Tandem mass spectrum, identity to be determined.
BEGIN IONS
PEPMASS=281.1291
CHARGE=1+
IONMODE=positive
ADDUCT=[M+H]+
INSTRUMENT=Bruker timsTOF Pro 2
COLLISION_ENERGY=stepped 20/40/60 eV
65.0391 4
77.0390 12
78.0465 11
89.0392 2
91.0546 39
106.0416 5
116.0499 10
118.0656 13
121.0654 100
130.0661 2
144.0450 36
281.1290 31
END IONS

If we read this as [M+H]+, the neutral should be 281.1291 - 1.0073 = 280.1218 Da.
Q: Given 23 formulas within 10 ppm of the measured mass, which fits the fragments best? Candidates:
C14H17FN2O3 -1.8 ppm, 99%
C17H16N2O2 +2.3 ppm, 99%
C10H13FN8O +7.8 ppm, 99%
Parsimony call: C17H16N2O2 (+2.3 ppm, RDBE 11) beats C14H17FN2O3, which covers the fragments equally but needs more heteroatom kinds.
Identify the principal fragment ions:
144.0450 C9H6NO+, loss of C8H11NO
121.0654 C8H9O+, loss of C9H8N2O
118.0656 C8H8N+, loss of C9H9NO2
116.0499 C8H6N+, loss of C9H11NO2
106.0416 C7H6O+, loss of C10H11N2O
91.0546 C7H7+, loss of C10H10N2O2; benzyl/tropylium
78.0465 C6H6+, loss of C11H11N2O2
77.0390 C6H5+, loss of C11H12N2O2; phenyl
65.0391 C5H5+, loss of C12H12N2O2
Here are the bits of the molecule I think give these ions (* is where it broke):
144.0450 *C(=O)c1ccc2cc[nH]c2c1
121.0654 *Cc1cccc(OC)c1
118.0656 *c1ccc2cc[nH]c2c1
116.0499 *c1ccc2cc[nH]c2c1
Compound: COc1cccc(CNC(=O)c2ccc3cc[nH]c3c2)c1; Formula: C17H16N2O2
